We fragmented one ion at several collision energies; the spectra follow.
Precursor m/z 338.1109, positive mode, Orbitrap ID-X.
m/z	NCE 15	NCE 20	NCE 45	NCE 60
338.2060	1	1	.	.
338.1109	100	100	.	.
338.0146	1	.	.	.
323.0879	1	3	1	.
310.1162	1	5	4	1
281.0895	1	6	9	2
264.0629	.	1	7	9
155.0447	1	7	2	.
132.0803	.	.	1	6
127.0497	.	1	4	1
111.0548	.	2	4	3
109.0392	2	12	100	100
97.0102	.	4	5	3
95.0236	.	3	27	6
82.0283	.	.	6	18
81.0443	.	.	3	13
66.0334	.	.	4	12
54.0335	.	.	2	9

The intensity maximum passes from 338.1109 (C16H15F3N3O2+) at low energy to 109.0392 (C5H5N2O+) at high energy.
ADDUCT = [M+H]+
FRAGMENTS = 109.0392 C5H5N2O+, 95.0236 C4H3N2O+, 81.0443 C4H5N2+
FORMULA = C16H14F3N3O2
SMILES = COc1nccc(C(=O)N2CCC(C(F)(F)F)c3ccccc32)n1
